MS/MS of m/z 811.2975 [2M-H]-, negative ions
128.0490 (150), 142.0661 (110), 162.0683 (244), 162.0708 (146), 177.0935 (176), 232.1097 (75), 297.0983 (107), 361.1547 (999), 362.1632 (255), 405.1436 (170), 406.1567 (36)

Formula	C23H22N2O5
Smiles	COc1cc2c(cc1OC)C(CC(=O)O)N(C(=O)c1cccc3cccnc13)CC2
Instrument	Bruker timsTOF Pro 2
Collision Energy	60 eV
Ccs	271.2
